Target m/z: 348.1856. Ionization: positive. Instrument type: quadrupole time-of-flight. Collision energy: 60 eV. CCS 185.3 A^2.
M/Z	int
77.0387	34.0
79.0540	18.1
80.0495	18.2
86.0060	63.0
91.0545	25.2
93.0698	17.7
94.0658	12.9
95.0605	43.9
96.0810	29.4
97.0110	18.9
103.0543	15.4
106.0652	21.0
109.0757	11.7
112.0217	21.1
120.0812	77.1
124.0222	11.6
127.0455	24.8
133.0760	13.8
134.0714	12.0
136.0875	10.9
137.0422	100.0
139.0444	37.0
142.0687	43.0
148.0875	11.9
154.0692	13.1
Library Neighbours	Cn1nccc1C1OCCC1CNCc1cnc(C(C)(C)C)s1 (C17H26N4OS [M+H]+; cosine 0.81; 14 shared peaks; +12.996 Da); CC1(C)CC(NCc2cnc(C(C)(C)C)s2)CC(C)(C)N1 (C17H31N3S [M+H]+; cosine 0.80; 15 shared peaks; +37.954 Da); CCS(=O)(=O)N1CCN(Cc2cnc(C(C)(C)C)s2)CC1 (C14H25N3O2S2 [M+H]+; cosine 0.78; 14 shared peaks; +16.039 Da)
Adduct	[M+H]+
Formula	C17H25N5OS
Precursor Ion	C17H26N5OS+
Smiles	Cn1cc(C2NC(=O)CCC2NCc2cnc(C(C)(C)C)s2)cn1
